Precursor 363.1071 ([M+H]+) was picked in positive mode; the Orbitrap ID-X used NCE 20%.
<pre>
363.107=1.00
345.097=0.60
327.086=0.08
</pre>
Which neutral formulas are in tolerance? C14H22F4O2S2 (+0.2 ppm), C12H25ClFN2O3PS (+0.6 ppm), C18H18O8 (-0.9 ppm); 63 CHNOPSFCl formulas within 5 ppm
Neutral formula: C18H18O8
What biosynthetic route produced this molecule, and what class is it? Polyketides; Xanthones
Structure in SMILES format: c1(OC)cc(O)c(C(CO)C(O)CO)c2oc3cccc(O)c3c(=O)c12
Exam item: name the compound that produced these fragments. Secosterigmatocystin
Where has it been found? Bipolaris sorokiniana, Aspergillus nidulans
